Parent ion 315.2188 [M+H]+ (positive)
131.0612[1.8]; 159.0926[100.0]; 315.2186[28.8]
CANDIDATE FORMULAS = C15H27FN4O2 (-0.9 ppm), C10H28ClFN8 (+1.8 ppm), C18H26N4O (+2.7 ppm), C18H34S2 (+4.2 ppm), C15H30N4OS (-8.0 ppm); 13 CHNOPSFCl formulas within 10 ppm
FORMULA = C18H26N4O
SMILES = CCn1nc(CN2CCC(CC(=O)NC)CC2)c2ccccc21
INSTRUMENT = Bruker timsTOF Pro 2
COLLISION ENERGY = 20 eV
CCS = 178.1
